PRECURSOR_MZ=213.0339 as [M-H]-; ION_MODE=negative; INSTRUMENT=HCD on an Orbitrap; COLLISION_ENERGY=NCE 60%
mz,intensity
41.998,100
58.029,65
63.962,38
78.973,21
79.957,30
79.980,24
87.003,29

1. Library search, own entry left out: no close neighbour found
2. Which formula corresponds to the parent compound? C8H10N2O3S
3. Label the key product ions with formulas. 79.980 H2NO2S-, 79.957 O3S-, 78.973 HNO2S-, 63.962 O2S-, 58.029 C2H4NO-, 41.998 CNO-
4. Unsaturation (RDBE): 5
5. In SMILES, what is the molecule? CC(=O)NS(=O)(=O)c1ccc(N)cc1
6. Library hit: sulfacetamide
